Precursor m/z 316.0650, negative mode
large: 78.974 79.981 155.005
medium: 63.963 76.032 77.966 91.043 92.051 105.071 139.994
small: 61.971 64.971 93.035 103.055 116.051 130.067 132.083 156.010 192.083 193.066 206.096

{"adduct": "[M-H]-", "neutral_mass": "317.0722", "formula": "C16H15NO4S", "precursor_ion": "C16H14NO4S-", "groups": "carboxylic acid; sulfonamide; benzene ring", "smiles": "O=C(O)c1ccc(S(=O)(=O)NCC2Cc3ccccc32)cc1", "instrument": "Bruker timsTOF Pro 2", "collision_energy": "60 eV", "ccs": "179.2"}
